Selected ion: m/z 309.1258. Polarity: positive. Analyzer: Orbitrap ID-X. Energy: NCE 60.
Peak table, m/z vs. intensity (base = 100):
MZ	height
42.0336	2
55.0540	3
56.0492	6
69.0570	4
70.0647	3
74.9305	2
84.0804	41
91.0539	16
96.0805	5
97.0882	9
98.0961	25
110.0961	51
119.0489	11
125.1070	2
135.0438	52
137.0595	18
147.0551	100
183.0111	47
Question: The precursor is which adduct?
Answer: [M+H]+
Question: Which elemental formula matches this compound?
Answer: C15H20N2O3S
Question: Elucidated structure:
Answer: O=S(=O)(c1ccc2c(c1)CCO2)N1CC(N2CCCC2)C1
